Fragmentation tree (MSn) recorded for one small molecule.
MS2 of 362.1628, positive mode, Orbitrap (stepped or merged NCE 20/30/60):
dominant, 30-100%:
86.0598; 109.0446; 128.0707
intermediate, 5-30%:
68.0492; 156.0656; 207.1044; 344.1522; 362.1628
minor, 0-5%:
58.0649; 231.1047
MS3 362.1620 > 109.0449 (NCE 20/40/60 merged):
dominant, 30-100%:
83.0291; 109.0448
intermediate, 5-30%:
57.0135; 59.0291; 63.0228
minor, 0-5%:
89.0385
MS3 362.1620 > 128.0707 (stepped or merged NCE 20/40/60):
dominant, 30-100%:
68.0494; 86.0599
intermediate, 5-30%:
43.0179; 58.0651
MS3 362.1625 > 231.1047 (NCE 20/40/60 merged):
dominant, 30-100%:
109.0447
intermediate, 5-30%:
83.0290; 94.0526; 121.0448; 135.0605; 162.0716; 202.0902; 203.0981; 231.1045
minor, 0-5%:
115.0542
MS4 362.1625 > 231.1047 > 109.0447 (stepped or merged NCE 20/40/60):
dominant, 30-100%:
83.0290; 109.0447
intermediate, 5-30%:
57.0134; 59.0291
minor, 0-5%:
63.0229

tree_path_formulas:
C17H21FN5O3+ -(C10H15N5O3)-> C7H6F+
C17H21FN5O3+ -(C11H11FN4O)-> C6H10NO2+
C17H21FN5O3+ -(C5H9NO3)-> C12H12FN4+ -(C5H6N4)-> C7H6F+
Q: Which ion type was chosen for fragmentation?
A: [M+H]+
Q: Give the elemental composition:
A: C17H20FN5O3
Q: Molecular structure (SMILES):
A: CC(=O)N1CC(O)CC1C(=O)Nc1nnn(Cc2ccccc2F)c1C
